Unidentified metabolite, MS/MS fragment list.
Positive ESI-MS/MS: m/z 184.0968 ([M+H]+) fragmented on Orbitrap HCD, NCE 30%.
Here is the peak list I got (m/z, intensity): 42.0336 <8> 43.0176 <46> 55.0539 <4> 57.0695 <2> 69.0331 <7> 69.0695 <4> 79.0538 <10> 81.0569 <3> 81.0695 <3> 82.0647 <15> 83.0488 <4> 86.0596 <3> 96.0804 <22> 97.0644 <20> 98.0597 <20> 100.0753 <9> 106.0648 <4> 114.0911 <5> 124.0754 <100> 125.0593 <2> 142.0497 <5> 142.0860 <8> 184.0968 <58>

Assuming [M+H]+, what neutral mass results? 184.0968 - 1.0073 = 183.0895 Da.
Formula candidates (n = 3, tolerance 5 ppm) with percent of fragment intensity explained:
C9H13NO3 -0.1 ppm, 100%
C7H15F2NS +1.1 ppm, 8%
C4H14ClN5O +4.6 ppm, 1%
Unlike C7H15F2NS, C9H13NO3 can explain m/z 124.0754, namely as C7H10NO+.
Taking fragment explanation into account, C9H13NO3 ranks highest (-0.1 ppm; RDBE 4).
So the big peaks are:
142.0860 C7H12NO2+, loss of C2H2O
124.0754 C7H10NO+, loss of acetic acid (C2H4O2)
106.0648 C7H8N+, loss of C2H6O3
98.0597 C5H8NO+, loss of C4H6O2
96.0804 C6H10N+, loss of C3H4O3
82.0647 C5H8N+, loss of C4H6O3
69.0331 C4H5O+, loss of C5H9NO2
55.0539 C4H7+, loss of C5H7NO3
43.0176 C2H3O+, loss of C7H11NO2
Fragment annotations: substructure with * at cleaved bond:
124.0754 *C(C)c1c(C)noc1C
98.0597 *c1c(C)noc1C
69.0331 *C(=O)CC(*)C
Identity: 3-(dimethyl-1,2-oxazol-4-yl)butanoic acid, C9H13NO3, structure Cc1noc(C)c1C(C)CC(=O)O.
